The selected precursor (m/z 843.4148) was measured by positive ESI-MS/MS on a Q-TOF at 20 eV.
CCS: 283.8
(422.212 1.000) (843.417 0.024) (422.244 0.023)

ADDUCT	[2M+H]+
NEUTRAL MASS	421.2035
FORMULA	C21H31N3O4S
